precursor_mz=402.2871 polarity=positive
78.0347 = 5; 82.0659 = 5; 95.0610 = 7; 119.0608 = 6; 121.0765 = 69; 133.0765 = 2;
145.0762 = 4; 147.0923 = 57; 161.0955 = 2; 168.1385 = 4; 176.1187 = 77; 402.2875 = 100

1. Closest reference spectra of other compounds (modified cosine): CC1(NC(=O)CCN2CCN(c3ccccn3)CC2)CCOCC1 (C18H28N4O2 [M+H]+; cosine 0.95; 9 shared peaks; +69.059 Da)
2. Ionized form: [M+H]+
3. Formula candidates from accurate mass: C22H35N5O2 (+1.9 ppm), C20H40N3O3P (-2.3 ppm), C19H39N5O2S (-6.5 ppm), C27H35N3 (-8.2 ppm), C14H36FN7O5 (+9.0 ppm); 20 CHNOPSFCl formulas within 10 ppm
4. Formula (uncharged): C22H35N5O2
5. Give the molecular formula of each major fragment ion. 176.1187 C10H14N3+; 147.0923 C9H11N2+; 121.0765 C7H9N2+
6. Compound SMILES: n1ccccc1N1CCN(CCC(=O)NC2CC(N3CCOCC3)C2(C)C)CC1
7. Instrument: Bruker timsTOF Pro 2
8. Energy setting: 20/40/60 eV combined
9. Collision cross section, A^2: 205.3
